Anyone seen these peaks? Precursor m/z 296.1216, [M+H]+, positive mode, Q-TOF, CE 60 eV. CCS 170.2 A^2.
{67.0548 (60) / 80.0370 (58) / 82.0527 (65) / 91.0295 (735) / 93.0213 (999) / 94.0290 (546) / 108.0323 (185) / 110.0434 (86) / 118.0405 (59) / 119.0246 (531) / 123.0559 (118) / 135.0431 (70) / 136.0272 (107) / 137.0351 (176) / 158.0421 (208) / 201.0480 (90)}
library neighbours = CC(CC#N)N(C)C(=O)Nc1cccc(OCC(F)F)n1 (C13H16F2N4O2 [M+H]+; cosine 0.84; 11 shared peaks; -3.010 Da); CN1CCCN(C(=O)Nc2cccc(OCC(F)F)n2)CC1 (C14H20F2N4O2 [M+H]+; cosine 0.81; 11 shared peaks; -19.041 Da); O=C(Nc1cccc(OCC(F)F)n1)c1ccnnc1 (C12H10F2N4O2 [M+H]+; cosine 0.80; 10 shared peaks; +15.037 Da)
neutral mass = 295.1132
candidate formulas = C14H15F2N3O2 (+3.7 ppm), C9H16ClF2N7 (+6.6 ppm), C10H22N3O3PS (+8.0 ppm); 30 CHNOPSFCl formulas within 10 ppm
formula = C14H15F2N3O2
groups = amide, nitrile, pyridine
smiles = N#CC1(C(=O)Nc2cccc(OCC(F)F)n2)CCCC1
